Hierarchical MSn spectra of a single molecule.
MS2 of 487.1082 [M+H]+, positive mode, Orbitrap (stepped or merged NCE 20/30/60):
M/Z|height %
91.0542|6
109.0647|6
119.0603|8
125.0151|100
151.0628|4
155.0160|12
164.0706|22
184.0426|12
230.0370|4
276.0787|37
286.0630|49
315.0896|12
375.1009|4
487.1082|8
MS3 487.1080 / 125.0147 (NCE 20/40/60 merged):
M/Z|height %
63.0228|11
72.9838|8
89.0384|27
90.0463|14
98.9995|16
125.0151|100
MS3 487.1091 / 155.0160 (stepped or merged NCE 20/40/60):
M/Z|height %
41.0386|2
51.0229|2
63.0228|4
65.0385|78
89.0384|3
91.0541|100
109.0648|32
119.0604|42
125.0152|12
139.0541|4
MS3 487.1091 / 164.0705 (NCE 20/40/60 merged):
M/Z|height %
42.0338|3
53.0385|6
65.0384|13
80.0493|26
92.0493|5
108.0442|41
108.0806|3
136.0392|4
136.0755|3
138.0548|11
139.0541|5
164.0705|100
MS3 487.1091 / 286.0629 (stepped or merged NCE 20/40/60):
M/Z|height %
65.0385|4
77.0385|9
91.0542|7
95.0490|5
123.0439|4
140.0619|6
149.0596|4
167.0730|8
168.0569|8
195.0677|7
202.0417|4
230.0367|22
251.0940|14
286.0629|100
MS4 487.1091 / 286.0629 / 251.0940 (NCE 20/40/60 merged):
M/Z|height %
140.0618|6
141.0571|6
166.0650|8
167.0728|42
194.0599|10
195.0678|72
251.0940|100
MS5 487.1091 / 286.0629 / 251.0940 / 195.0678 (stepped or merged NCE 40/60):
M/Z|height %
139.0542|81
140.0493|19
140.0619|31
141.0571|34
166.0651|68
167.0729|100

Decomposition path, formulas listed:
C24H24ClN2O5S+, minus C17H18N2O5S gives C7H6Cl+
C24H24ClN2O5S+, minus C17H17ClN2O3 gives C7H7O2S+
C24H24ClN2O5S+, minus C15H14ClNO3S gives C9H10NO2+
C24H24ClN2O5S+, minus C8H11NO3S gives C16H13ClNO2+, minus Cl gives C16H13NO2+, minus C3H4O gives C13H9NO+
formula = C24H23ClN2O5S
smiles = Cc1ccc(S(=O)(=O)N(CC(=O)Nc2ccc3c(c2)OCCO3)Cc2ccc(Cl)cc2)cc1
name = 2-{(4-chlorobenzyl)[(4-methylphenyl)sulfonyl]amino}-N-(2,3-dihydro-1,4-benzodioxin-6-yl)acetamide
